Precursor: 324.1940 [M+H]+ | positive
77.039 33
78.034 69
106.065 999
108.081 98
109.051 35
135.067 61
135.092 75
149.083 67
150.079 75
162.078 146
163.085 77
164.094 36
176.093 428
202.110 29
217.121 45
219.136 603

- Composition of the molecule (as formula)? C17H21N7
- Formula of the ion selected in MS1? C17H22N7+
- Structural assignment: Cc1cc(N2CCN(C(C)c3cccnc3)CC2)n2ncnc2n1
- Which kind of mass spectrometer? Bruker timsTOF Pro 2
- Collision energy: 40 eV
- Collision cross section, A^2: 182.6
